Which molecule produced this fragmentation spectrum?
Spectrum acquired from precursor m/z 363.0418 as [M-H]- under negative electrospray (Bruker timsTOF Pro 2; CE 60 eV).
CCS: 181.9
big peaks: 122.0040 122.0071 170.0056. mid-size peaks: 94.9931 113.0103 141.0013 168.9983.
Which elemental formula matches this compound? C17H11F3N2O2S
What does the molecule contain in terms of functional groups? amide; methoxy; benzene ring; thiazole; aryl fluoride
Top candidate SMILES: n1cc(C(=O)Nc2cc(F)c(OC)c(F)c2)sc1-c1ccccc1F
